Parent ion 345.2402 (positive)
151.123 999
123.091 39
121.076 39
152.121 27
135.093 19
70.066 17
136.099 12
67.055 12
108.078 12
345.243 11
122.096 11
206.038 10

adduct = [M+H]+
formula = C18H28N6O
precursor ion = C18H29N6O+
fragments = 151.123 C9H15N2+, 123.091 C7H11N2+, 121.076 C7H9N2+
groups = methoxy; tertiary amine; piperazine; pyrazole
name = 2-{4-[(3,5-diethyl-1-methyl-1H-pyrazol-4-yl)methyl]piperazin-1-yl}-6-methoxypyrazine
smiles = CCc1nn(C)c(CC)c1CN1CCN(c2cncc(OC)n2)CC1
instrument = Bruker timsTOF Pro 2
collision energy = stepped 20/40/60 eV
ccs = 260.9
